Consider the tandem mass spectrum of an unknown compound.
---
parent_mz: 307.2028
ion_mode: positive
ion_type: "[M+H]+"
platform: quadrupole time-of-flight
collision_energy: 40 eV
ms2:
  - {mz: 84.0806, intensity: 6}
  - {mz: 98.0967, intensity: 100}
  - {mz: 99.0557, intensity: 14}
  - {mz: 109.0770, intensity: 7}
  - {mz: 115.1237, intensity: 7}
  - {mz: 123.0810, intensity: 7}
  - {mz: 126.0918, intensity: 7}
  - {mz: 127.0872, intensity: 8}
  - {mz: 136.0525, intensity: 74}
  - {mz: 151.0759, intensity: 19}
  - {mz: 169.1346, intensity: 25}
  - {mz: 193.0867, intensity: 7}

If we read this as [M+H]+, the neutral should be 307.2028 - 1.0073 = 306.1955 Da.
10 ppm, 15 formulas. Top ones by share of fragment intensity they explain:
C10H26N8OS +1.6 ppm, 100%
C17H26N2O3 +3.9 ppm, 100%
C12H27ClN6O +6.7 ppm, 95%
Tie-break: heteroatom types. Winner C17H26N2O3 (+3.9 ppm, RDBE 6); runner-up C10H26N8OS needs more element kinds.
Here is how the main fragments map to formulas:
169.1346 C9H17N2O+, loss of C8H10O2
151.0759 C9H11O2+, loss of C8H16N2O
136.0525 C8H8O2+, loss of C9H19N2O
127.0872 C6H11N2O+, loss of C11H16O2
109.0770 C6H9N2+, loss of C11H18O3
99.0557 C4H7N2O+, loss of C13H20O2
98.0967 C6H12N+, loss of C11H15NO3
It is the C17H26N2O3 compound drawn as COc1cc(C)ccc1OCCC(=O)N1CCC(N)CC1C.
